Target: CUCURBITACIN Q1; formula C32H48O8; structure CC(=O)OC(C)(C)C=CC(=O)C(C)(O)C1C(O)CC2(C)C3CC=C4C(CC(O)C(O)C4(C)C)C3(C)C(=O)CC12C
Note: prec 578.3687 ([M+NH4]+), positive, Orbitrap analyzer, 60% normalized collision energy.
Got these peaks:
67.0538|74 "C5H7+"
93.0696|50 "C7H9+"
95.0488|70 "C6H7O+"
107.0851|50 "C8H11+"
111.0800|100 "C7H11O+"
119.0852|57 "C9H11+"
123.0801|48 "C8H11O+"
159.1167|48 "C12H15+"
